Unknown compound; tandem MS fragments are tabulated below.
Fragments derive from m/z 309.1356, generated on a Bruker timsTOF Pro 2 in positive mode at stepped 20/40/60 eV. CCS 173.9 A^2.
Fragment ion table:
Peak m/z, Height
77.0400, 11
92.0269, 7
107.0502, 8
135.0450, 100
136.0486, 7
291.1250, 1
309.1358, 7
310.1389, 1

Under [M+H]+, neutral M equals 309.1356 - 1.0073 = 308.1283 Da.
formula_candidates=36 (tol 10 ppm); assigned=C17H16N4O2; error=+3.2 ppm; rdbe=12
Major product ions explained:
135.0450 C8H7O2+, loss of C9H10N4; methylenedioxybenzyl or methoxybenzoyl
107.0502 C7H7O+, loss of C10H10N4O
77.0400 C6H5+, loss of C11H12N4O2; phenyl
Fragment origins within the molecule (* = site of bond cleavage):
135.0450 *C(=O)c1ccc(OC)cc1
107.0502 *c1ccc(OC)cc1
Compound: 4-methoxy-N-[2-(4-methyl-4H-1,2,4-triazol-3-yl)phenyl]benzamide. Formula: C17H16N4O2. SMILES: n1(C)cnnc1-c1ccccc1NC(=O)c1ccc(OC)cc1.
